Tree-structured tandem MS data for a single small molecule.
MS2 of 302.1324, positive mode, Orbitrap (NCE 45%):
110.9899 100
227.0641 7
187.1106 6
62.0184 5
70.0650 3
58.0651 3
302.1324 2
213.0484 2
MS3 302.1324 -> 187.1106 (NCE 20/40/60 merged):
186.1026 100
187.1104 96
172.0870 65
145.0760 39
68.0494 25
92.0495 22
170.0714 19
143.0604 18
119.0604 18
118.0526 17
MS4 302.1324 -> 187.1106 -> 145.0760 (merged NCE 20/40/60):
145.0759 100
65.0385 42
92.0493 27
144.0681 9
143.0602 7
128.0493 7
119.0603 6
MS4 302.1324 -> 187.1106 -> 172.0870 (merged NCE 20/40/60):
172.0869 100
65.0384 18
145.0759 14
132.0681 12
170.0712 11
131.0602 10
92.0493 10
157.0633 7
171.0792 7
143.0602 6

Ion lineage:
C16H20N3OS+ -(C5H7OS)-> C11H13N3+ -(C2H4N)-> C9H9N2+
C16H20N3OS+ -(C5H7OS)-> C11H13N3+ -(CH3)-> C10H10N3+
ADDUCT: [M+H]+
FORMULA: C16H19N3OS
SMILES: CN1CCN(c2ccccc2NC(=O)c2cccs2)CC1
